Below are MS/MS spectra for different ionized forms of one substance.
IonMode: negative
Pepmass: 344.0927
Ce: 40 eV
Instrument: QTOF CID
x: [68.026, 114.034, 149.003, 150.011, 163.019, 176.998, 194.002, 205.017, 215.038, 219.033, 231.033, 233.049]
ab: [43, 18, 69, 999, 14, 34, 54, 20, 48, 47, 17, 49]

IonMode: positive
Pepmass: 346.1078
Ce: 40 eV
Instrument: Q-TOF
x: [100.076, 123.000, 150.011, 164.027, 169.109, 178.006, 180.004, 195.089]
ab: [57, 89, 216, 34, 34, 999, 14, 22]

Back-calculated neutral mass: 345.1000 from 344.0927 as [M-H]-; 345.1005 from 346.1078 as [M+H]+.
FORMULA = C16H16ClN5O2
FRAGMENTS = from the [M-H]- precursor, 233.049 C12H10ClN2O-; 219.033 C11H8ClN2O-; 215.038 C12H8ClN2-; 150.011 C8H5ClN-; 149.003 C8H4ClN-
SMILES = O=C(c1cc2cc(Cl)ccc2[nH]1)N1CCOC(Cn2ccnn2)C1
